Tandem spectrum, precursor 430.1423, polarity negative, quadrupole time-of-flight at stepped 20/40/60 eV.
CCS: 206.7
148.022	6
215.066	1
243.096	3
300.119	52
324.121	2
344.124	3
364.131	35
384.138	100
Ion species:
[M+HCOO]-
Chemical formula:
C18H22F3N3OS
Identify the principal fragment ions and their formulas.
384.138 C18H21F3N3OS-, 364.131 C18H20F2N3OS-
Best-matching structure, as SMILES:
Cc1ccc2sc(CN3CCCC(CNC(=O)CC(F)(F)F)C3)nc2c1
